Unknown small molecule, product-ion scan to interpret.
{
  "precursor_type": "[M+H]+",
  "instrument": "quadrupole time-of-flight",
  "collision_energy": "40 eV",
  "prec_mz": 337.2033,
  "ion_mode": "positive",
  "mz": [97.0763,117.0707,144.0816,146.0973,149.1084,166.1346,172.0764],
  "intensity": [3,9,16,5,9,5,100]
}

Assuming [M+H]+, subtracting the adduct gives 337.2033 - 1.0073 = 336.1960 Da for the neutral.
Neutral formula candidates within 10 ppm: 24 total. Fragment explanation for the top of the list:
C17H25FN4O2 -0.4 ppm, 100%
C20H24N4O +3.0 ppm, 100%
C17H28N4OS -7.0 ppm, 100%
Tie-break: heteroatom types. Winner C20H24N4O (+3.0 ppm, RDBE 11); runner-up C17H25FN4O2 needs more element kinds.
MS2 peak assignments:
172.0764 C11H10NO+, loss of C9H15N3
166.1346 C9H16N3+, loss of C11H9NO
149.1084 C9H13N2+, loss of C11H12N2O
146.0973 C10H12N+, loss of C10H13N3O
144.0816 C10H10N+, loss of C10H15N3O
The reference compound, Cc1cc(C)c2cc(C(=O)N3CCCC3c3cn(C)nc3C)[nH]c2c1, has the formula C20H24N4O.
